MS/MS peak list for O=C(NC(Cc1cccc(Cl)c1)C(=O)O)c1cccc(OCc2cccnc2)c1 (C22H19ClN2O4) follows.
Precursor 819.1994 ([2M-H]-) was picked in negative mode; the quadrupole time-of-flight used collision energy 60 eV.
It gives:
125.016:39[C7H6Cl-] 181.007:24[C9H6ClO2-] 227.083:33[C13H11N2O2-] 272.048:27[C15H11ClNO2-] 273.056:41 286.064:24[C16H13ClNO2-] 365.107:100[C21H18ClN2O2-] 409.097:75[C22H18ClN2O4-]
